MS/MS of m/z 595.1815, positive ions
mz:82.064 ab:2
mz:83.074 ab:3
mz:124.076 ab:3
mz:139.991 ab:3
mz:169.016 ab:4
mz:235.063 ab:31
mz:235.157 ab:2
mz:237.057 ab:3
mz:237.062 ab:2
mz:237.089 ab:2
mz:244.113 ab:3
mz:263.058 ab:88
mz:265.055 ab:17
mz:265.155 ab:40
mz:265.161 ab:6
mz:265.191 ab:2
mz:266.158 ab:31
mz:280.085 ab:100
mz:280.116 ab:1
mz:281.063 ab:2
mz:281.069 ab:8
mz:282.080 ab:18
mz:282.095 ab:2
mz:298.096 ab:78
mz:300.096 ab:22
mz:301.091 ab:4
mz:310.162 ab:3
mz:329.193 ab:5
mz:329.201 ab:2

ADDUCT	[2M+H]+
FORMULA	C13H16ClN3O3
PRECURSOR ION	C26H33Cl2N6O6+
SMILES	C1(O)(CC(N)=O)CCCN(C(=O)c2ccncc2Cl)C1
INSTRUMENT	Bruker timsTOF Pro 2
COLLISION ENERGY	40 eV
CCS	232.8
